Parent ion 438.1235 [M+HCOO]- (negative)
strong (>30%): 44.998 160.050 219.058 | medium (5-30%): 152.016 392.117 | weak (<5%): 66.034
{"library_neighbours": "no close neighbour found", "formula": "C20H19N5O2S", "groups": "amide, pyridine, thiophene", "smiles": "O=C(CC(c1ccsc1)n1cccc1)NCCc1nc(-c2ccccn2)no1", "instrument": "Orbitrap ID-X", "collision_energy": "NCE 20"}
